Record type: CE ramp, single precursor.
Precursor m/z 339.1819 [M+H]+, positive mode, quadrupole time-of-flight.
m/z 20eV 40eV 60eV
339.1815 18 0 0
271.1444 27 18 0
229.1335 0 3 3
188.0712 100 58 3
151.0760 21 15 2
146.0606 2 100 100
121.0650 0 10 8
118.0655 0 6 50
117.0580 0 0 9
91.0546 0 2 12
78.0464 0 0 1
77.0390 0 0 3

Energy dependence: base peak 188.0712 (C11H10NO2+) at low CE -> 146.0606 (C9H8NO+) at high CE.
Q: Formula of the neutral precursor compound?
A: C19H22N4O2
Q: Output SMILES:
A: CC(=O)N1CCc2cc(C(=O)N3CCCC3Cn3cccn3)ccc21
